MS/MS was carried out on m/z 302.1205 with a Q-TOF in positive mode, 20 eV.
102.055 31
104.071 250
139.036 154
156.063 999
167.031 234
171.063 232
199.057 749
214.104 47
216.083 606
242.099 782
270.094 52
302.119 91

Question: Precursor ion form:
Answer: [M+H]+
Question: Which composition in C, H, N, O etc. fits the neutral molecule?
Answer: C14H17F2NO4
Question: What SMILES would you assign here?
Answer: COC(=O)C(C)(NC(=O)C(C)OC)c1cc(F)ccc1F
